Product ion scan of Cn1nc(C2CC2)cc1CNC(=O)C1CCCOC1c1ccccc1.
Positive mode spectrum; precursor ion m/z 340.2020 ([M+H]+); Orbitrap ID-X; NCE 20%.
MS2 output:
135.0916   100 = C8H11N2+, 340.2018   73 = C20H26N3O2+, 178.0977   29 = C9H12N3O+, 123.0917   17 = C7H11N2+, 145.1012   3 = C11H13+, 189.0911   2 = C12H13O2+, 152.1182   2 = C8H14N3+
